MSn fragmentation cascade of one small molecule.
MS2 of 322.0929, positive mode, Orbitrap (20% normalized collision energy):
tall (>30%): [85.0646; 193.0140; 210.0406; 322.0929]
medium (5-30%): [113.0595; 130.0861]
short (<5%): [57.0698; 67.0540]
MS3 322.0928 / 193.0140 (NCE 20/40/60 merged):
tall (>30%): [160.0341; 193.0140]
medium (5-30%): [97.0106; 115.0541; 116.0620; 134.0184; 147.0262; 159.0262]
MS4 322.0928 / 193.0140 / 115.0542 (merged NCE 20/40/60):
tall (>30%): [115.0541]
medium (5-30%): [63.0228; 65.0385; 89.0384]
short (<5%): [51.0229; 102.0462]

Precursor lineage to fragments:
C16H20NO2S2+, minus C6H11NO2 gives C10H9S2+
adduct	[M+H]+
formula	C16H19NO2S2
smiles	O=C(NCCc1ccc(-c2ccsc2)s1)C1CCOCC1
